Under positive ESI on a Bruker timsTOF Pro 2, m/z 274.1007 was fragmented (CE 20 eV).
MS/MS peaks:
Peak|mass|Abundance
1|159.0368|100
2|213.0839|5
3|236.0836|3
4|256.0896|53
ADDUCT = [M+H]+
NEUTRAL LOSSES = H2O (water) to 256.0896
FORMULA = C11H13F2N3O3
RDBE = 6
GROUPS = carboxylic acid, amide, pyrazole
NAME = 1-({[5-(difluoromethyl)-1-methyl-1H-pyrazol-4-yl]formamido}methyl)cyclopropane-1-carboxylic acid
SMILES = Cn1ncc(C(=O)NCC2(C(=O)O)CC2)c1C(F)F
